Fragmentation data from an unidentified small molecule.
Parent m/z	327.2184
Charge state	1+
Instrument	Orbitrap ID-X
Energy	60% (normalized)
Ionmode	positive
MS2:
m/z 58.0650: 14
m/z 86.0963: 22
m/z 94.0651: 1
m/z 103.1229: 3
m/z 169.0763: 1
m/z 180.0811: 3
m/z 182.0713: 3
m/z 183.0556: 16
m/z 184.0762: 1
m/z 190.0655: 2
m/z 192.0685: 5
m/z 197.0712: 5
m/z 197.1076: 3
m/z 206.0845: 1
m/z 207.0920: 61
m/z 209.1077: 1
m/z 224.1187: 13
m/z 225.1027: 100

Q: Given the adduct [M+H]+, what is the neutral mass? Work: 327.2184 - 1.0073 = 326.2111 Da.
Tolerance 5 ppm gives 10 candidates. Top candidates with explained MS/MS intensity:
C11H28ClFN8 +0.5 ppm, 63%
C19H26N4O +1.4 ppm, 73%
C9H24F2N10O +2.6 ppm, 72%
Tie-break: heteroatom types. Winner C19H26N4O (+1.4 ppm, RDBE 9); runner-up C9H24F2N10O needs more element kinds.
Working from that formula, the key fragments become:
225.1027 C14H13N2O+, loss of C5H14N2
224.1187 C14H14N3+, loss of C5H13NO
207.0920 C14H11N2+, loss of C5H16N2O
192.0685 C13H8N2+, loss of C6H19N2O
183.0556 C11H7N2O+, loss of C8H20N2
86.0963 C5H12N+, loss of C14H15N3O
58.0650 C3H8N+, loss of C16H19N3O; dimethyliminium
Identified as CN(C)CCCNC(=O)c1ccccc1-c1n[nH]c2c1CCCC2 (molecular formula C19H26N4O).
Caveat: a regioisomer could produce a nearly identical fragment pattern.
